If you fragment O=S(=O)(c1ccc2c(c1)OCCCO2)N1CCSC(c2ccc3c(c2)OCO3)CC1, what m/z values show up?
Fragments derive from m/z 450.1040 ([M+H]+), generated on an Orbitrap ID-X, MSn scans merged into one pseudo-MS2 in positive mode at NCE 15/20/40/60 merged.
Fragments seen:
(65.0385) 17 (C5H5+), (88.0214) 42 (C3H6NS+),
(91.0541) 32 (C7H7+), (103.0541) 24 (C8H7+),
(107.0126) 34 (C6H3O2+), (131.0490) 18 (C9H7O+),
(149.0596) 37 (C9H9O2+), (161.0595) 26 (C10H9O2+),
(167.0703) 13, (213.0217) 34 (C9H9O4S+),
(302.0517) 100 (C12H16NO4S2+)
